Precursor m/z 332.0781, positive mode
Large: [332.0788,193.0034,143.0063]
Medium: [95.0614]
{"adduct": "[M+H]+", "neutral_mass": "331.0699", "formula": "C14H13ClF3N3O", "precursor_ion": "C14H14ClF3N3O+", "fragments": "193.0034 C8H5ClF3+", "name": "N-[1-(4-chlorophenyl)-2,2,2-trifluoroethyl]-2-(1-methyl-1H-pyrazol-4-yl)acetamide", "smiles": "Cn1cc(CC(=O)NC(c2ccc(Cl)cc2)C(F)(F)F)cn1", "instrument": "Bruker timsTOF Pro 2", "collision_energy": "20/40/60 eV combined", "ccs": "183.5"}
